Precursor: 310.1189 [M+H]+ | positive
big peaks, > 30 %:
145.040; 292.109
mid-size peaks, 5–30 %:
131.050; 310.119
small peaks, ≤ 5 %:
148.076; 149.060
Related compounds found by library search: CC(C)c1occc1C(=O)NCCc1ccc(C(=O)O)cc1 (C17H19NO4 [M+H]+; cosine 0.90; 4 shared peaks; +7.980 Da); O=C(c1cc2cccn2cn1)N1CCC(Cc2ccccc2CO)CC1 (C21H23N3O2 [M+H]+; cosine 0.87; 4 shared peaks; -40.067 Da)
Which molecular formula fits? C17H15N3O3
Molecular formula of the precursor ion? C17H16N3O3+
Please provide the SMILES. O=C(O)c1ccc(CCNC(=O)c2cccc3cn[nH]c23)cc1
Instrument: Bruker timsTOF Pro 2
Collision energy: 20 eV
Collision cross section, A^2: 163.3
